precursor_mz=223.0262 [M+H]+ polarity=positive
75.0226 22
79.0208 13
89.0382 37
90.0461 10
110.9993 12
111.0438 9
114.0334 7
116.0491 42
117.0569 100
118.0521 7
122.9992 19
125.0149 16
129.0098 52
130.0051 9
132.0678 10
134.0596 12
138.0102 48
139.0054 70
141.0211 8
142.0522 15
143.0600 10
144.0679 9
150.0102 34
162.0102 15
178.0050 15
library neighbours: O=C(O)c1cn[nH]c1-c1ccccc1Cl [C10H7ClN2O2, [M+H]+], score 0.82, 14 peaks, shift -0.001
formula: C10H7ClN2O2
instrument: Orbitrap ID-X
collision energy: 60% (normalized)
